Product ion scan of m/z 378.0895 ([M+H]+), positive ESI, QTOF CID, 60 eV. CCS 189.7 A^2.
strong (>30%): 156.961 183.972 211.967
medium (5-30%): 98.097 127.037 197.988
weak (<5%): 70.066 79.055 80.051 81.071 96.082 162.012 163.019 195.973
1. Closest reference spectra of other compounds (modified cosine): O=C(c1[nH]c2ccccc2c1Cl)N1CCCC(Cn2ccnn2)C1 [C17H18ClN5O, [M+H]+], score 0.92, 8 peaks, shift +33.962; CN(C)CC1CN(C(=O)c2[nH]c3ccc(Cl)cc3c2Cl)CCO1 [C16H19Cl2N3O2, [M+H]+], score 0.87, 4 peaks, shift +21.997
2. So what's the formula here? C17H17Cl2N5O
3. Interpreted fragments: 211.967 C9H4Cl2NO+, 183.972 C8H4Cl2N+, 98.097 C6H12N+
4. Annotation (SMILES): N1(C(=O)c2cc3c(Cl)c(Cl)ccc3[nH]2)CCCC(Cn2ccnn2)C1
